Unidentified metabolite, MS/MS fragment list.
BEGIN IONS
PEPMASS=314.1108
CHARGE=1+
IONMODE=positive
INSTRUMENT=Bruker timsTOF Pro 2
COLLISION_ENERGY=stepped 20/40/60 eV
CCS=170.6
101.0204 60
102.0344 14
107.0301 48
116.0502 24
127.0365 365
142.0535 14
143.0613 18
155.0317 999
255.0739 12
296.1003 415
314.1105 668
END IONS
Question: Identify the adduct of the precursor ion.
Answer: [M+H]+
Question: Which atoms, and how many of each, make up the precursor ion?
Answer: C17H14F2N3O+
Question: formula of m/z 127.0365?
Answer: C7H5F2+
Question: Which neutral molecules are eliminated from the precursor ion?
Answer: H2O (water) to 296.1003
Question: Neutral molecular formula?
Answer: C17H13F2N3O
Question: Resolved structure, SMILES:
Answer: c1(F)cc(C)c(F)cc1C(=O)Nc1ccccc1-c1ncc[nH]1
